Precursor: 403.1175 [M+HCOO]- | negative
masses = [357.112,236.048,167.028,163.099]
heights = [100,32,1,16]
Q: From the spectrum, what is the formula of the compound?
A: C18H19ClN4O2
Q: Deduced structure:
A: O=C(C1CCOc2ccc(Cl)cc21)N1CCn2c(nnc2C2CC2)C1
Q: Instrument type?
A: Bruker timsTOF Pro 2
Q: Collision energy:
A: 20 eV
Q: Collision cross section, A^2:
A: 198.9
